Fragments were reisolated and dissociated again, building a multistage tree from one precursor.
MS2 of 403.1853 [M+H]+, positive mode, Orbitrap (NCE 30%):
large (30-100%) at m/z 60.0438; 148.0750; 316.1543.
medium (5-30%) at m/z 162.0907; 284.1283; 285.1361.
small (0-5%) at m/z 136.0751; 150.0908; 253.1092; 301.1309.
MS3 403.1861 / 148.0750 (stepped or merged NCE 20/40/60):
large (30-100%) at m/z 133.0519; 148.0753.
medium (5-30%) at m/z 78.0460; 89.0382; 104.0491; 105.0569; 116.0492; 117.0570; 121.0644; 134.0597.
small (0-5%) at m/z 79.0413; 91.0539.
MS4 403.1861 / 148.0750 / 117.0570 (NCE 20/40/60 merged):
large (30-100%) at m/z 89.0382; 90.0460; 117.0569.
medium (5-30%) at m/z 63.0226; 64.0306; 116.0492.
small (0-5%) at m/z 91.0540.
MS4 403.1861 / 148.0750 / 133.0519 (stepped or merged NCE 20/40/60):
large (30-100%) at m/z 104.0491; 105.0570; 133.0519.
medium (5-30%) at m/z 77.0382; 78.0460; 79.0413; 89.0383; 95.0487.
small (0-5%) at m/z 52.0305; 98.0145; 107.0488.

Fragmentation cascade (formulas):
C21H27N2O6+, minus C12H17NO5 gives C9H10NO+, minus CH3O gives C8H7N+
C21H27N2O6+, minus C12H17NO5 gives C9H10NO+, minus CH3 gives C8H7NO+
formula: C21H26N2O6
smiles: COc1ccc(C=Cc2cc(OC)c(OC)c(OC)c2)cc1NC(=O)C(N)CO
name: Ombrabulin
